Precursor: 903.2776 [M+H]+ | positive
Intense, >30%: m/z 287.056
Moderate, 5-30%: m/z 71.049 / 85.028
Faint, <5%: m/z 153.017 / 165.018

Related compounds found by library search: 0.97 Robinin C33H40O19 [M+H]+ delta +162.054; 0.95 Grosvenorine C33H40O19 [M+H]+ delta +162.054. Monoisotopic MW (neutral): 902.2692. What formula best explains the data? C39H50O24. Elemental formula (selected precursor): C39H51O24+. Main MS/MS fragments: 85.028 C4H5O2+, 71.049 C4H7O+. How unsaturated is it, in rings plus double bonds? 15. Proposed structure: CC1OC(OCC2OC(Oc3c(-c4ccc(O)cc4)oc4cc(OC5OC(CO)C(O)C(O)C5OC5OC(C)C(O)C(O)C5O)cc(O)c4c3=O)C(O)C(O)C2O)C(O)C(O)C1O. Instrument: Orbitrap ID-X. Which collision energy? NCE 60%.
